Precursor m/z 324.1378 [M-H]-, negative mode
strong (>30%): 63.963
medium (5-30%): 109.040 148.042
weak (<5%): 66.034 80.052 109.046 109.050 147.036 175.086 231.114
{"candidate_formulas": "C16H16FN7 (-0.1 ppm), C15H23N3O3S (-2.9 ppm), C13H22F3N3OS (+4.6 ppm), C10H18F3N7O2 (-7.2 ppm), C18H19N3O3 (+7.5 ppm); 37 CHNOPSFCl formulas within 10 ppm", "formula": "C15H23N3O3S", "fragments": "148.042 C5H10NO2S-, 147.036 C5H9NO2S-, 109.040 C5H5N2O-, 63.963 O2S-", "smiles": "O=C(c1ccc[nH]1)N1CCCC(S(=O)(=O)NC2CCCC2)C1", "instrument": "Bruker timsTOF Pro 2", "collision_energy": "60 eV", "ccs": "172.1"}
